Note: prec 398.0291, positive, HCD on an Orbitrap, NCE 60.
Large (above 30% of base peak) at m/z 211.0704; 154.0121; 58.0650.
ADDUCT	[M+H]+
CANDIDATE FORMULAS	C17H14Cl2FN3OS (-0.1 ppm), C12H11ClF3N5O3S (-1.3 ppm), C17H16ClNO4S2 (+2.3 ppm), C14H12Cl2F3N3O3 (+2.6 ppm), C13H16ClNO9S (-4.0 ppm); 103 CHNOPSFCl formulas within 5 ppm
FORMULA	C17H14Cl2FN3OS
GROUPS	urea; thioether; benzene ring; aryl fluoride; aryl chloride
SMILES	CC1CN(C(=O)Nc2ccc(Cl)c(Cl)c2)C(=Nc2ccc(F)cc2)S1
NAME	JR-AB2-011
